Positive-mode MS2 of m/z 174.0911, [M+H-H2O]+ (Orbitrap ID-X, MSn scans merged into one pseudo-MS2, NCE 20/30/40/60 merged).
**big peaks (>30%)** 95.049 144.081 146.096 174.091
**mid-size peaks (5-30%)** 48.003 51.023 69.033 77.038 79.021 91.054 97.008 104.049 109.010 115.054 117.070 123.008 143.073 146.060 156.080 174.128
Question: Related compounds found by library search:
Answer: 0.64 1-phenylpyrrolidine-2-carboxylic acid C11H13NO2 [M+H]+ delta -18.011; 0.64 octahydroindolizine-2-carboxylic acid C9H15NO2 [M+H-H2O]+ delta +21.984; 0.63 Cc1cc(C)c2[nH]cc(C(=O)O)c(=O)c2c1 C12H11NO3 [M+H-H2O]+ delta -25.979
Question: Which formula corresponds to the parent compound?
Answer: C11H13NO2
Question: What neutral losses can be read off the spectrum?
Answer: CO (carbon monoxide) to 146.096, CH2O (formaldehyde) to 144.081
Question: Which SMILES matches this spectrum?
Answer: O=C(O)C1CCN(c2ccccc2)C1
Question: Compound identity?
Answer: 1-Phenylpyrrolidine-3-carboxylic acid
